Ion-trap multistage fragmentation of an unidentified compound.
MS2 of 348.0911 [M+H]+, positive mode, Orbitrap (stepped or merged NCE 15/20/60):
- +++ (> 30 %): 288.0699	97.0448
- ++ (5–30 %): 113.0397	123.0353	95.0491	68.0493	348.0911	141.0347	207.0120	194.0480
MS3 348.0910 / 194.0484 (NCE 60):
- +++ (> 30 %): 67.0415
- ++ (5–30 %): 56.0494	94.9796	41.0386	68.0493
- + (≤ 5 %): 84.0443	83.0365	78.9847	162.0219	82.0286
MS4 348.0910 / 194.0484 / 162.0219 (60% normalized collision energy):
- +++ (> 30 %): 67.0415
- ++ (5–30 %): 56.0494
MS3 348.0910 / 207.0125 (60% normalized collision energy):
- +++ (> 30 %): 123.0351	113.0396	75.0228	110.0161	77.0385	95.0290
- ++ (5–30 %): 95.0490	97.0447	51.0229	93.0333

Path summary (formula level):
C14H19FNO6S+, minus C8H7FO2 gives C6H12NO4S+, minus CH4O gives C5H8NO3S+
Question: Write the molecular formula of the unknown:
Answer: C14H18FNO6S
Question: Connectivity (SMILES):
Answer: c1cc(OC)c(S(=O)(=O)N2CC(OC)CC2C(=O)OC)cc1F
